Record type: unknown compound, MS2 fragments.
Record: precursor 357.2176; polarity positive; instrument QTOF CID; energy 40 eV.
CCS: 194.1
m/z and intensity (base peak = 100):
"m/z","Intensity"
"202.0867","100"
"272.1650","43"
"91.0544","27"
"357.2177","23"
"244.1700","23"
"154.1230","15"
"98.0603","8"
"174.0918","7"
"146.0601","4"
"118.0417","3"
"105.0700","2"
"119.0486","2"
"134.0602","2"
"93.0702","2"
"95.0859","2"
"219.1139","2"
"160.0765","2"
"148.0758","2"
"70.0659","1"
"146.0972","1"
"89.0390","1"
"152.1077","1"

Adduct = [M+H]+
Formula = C21H28N2O3
Smiles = CC1N(C(=O)c2ccc(CN3CCCC3=O)cc2)CCC12CCOCC2
